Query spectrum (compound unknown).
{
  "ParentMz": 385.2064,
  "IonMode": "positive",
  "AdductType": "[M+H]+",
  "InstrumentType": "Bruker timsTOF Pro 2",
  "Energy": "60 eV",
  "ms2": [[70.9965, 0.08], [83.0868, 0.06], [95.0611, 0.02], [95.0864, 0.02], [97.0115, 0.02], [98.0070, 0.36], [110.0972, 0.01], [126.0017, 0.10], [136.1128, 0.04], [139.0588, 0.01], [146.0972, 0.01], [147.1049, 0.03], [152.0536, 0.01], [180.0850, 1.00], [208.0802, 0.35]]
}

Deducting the [M+H]+ adduct from the precursor gives 385.2064 - 1.0073 = 384.1991 Da.
formula_candidates=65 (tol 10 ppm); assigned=C21H28N4OS; error=+1.9 ppm; rdbe=10
Consistent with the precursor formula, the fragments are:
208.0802 C11H14NOS+, loss of C10H15N3
180.0850 C10H14NS+, loss of C11H15N3O
126.0017 C5H4NOS+, loss of C16H25N3
98.0070 C4H4NS+, loss of C17H25N3O
83.0868 C6H11+, loss of C15H18N4OS
Fragments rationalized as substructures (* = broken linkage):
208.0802 *C(=O)c1sc(C2CCCCC2)nc1C
180.0850 *c1sc(C2CCCCC2)nc1C
126.0017 *C(=O)c1sc(*)nc1C
98.0070 *c1nc(C)c(*)s1
Answer: C21H28N4OS, C1CCCCC1c1nc(C)c(C(=O)N2CCC(Nc3ccccn3)CC2)s1
